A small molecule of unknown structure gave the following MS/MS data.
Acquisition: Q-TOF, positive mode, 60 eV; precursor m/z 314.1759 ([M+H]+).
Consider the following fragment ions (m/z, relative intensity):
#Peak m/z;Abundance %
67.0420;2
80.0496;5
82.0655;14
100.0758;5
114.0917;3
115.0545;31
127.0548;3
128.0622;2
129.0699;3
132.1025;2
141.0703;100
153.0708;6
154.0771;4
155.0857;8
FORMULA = C19H23NO3
GROUPS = amide; alcohol; methoxy; benzene ring; pyrrolidine
SMILES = C1C(OC)CN(C(=O)CCc2ccc3ccccc3c2)C1CO
